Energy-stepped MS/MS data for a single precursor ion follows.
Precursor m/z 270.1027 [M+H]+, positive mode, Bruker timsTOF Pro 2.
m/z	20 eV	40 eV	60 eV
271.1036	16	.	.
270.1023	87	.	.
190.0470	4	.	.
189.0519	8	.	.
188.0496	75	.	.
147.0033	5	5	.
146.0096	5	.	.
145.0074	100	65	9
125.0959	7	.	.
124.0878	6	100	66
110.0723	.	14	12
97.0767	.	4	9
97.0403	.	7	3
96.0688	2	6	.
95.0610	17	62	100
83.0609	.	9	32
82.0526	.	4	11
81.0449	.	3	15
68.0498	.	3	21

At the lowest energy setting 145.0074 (C4H5N2O2S+) is the base peak; at the highest, 95.0610 (C5H7N2+) is.
1. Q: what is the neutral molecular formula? C10H15N5O2S
2. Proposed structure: Cc1[nH]ncc1S(=O)(=O)N(C)Cc1cnn(C)c1
